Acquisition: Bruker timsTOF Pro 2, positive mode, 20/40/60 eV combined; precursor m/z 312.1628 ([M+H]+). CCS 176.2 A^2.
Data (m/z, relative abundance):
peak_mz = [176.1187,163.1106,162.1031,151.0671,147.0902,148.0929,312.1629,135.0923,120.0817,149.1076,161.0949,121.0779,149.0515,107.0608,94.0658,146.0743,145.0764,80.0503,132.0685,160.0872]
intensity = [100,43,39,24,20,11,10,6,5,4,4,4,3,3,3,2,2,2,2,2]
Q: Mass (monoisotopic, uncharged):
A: 311.1546
Q: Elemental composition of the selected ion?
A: C17H19FN5+
Q: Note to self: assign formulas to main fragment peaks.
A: 176.1187 C10H14N3+; 163.1106 C9H13N3+; 162.1031 C9H12N3+
Q: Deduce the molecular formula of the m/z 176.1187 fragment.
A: C10H14N3+
Q: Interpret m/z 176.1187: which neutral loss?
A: C7H5FN2
Q: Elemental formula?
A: C17H18FN5
Q: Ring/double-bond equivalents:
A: 11
Q: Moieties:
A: tertiary amine, benzene ring, imidazole, pyrimidine, aryl fluoride
Q: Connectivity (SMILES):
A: CCc1ncc2c(n1)CN(Cc1nc3c(F)cccc3[nH]1)CC2
